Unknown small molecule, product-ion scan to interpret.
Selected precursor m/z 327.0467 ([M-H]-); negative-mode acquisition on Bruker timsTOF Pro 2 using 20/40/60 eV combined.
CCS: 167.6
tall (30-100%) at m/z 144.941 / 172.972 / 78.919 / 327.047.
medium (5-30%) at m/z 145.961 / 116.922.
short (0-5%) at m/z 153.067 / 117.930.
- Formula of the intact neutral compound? C12H17BrN4O2
- Any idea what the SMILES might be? CCn1ncc(Br)c1C(=O)NC1CCC(=O)N(C)C1
